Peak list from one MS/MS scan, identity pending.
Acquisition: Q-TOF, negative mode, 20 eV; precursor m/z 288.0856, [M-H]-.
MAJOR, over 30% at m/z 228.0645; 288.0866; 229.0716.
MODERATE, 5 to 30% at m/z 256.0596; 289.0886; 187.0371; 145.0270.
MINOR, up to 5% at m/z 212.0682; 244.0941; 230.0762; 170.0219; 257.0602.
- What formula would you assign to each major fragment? 256.0596 C12H9F3NO2-; 244.0941 C12H13F3NO-; 228.0645 C11H9F3NO-; 212.0682 C11H9F3N-; 145.0270 C7H4F3-
- In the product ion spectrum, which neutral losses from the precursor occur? CH4O (methanol) to 256.0596; CO2 (carbon dioxide) to 244.0941
- Formula: C13H14F3NO3
- What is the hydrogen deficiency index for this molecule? 6
- Which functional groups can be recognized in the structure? ester, amide, methoxy, benzene ring, trifluoromethyl
- Can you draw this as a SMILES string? COC(=O)C(C)(C)NC(=O)c1ccc(C(F)(F)F)cc1
